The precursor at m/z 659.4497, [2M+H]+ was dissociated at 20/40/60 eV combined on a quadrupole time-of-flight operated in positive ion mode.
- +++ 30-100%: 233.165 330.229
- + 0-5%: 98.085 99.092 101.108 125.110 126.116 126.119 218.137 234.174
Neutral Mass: 329.2216
Formula: C18H27N5O
Precursor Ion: C36H55N10O2+
Smiles: Cc1cccc(OCCN2CCN(Cc3nnc(C)n3C)CC2)c1
